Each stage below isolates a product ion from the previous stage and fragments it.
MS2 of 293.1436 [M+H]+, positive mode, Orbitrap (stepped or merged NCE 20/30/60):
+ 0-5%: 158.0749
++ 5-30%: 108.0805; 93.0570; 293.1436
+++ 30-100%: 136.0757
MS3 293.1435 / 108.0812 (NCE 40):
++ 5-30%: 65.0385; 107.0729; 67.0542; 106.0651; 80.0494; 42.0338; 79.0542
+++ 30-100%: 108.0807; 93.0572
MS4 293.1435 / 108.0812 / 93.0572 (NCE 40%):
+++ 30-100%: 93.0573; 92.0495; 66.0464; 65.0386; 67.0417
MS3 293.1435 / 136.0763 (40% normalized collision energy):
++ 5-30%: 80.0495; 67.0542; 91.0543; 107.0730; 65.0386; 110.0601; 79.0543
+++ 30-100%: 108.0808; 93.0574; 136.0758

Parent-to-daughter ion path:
C14H21N4OS+, minus C7H11N3OS gives C7H10N+, minus CH3 gives C6H7N+
C14H21N4OS+, minus C6H11N3S gives C8H10NO+
Elemental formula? C14H20N4OS. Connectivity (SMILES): Cc1cc(C)c(CNc2nc(C(C)(C)C)ns2)c(=O)[nH]1.
